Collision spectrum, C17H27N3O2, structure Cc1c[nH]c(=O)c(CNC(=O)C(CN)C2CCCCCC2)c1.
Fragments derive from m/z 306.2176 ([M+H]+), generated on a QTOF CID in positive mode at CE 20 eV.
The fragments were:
productMz: [122.0608,139.0873,185.1653,277.1921,288.2083,306.2181]
rel_int: [100,92,4,15,3,79]
